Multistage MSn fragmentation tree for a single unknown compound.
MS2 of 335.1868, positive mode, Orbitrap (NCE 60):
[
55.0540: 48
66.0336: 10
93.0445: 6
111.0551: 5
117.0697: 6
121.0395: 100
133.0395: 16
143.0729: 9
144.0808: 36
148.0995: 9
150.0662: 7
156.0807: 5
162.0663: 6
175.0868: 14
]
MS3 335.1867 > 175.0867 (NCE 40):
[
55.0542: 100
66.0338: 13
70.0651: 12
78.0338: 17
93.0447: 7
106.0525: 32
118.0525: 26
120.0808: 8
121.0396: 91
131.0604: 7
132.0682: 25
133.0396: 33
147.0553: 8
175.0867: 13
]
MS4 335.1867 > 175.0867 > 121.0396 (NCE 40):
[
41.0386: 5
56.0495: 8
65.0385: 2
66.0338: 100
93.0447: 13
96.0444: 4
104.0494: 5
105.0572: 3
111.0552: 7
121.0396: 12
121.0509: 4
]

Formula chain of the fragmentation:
C20H23N4O+ -(C10H12N2)-> C10H11N2O+ -(C4H6)-> C6H5N2O+
{"adduct": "[M+H]+", "formula": "C20H22N4O", "name": "6-[(cyclopropylmethyl)amino]-N-[2-(1H-indol-3-yl)ethyl]pyridine-3-carboxamide", "smiles": "c1ccc2c(CCNC(=O)c3ccc(NCC4CC4)nc3)c[nH]c2c1"}
